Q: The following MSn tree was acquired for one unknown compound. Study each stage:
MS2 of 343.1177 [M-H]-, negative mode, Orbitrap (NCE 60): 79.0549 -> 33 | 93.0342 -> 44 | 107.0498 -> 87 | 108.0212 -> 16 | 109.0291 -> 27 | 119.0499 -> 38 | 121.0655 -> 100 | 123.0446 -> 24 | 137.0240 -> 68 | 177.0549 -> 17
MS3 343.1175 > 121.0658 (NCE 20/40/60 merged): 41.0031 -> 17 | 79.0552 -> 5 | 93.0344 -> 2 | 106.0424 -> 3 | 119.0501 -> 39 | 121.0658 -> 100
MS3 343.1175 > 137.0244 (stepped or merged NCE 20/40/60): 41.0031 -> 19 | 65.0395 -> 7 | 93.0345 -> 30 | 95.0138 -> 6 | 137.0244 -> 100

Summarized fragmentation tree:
C19H19O6- -(C11H10O5)-> C8H9O-
C19H19O6- -(C12H14O3)-> C7H5O3-
formula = C19H20O6
smiles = CC1CC2(O)OC(=O)C3=C2C(CCC3)C12CC(c1ccoc1)OC2=O
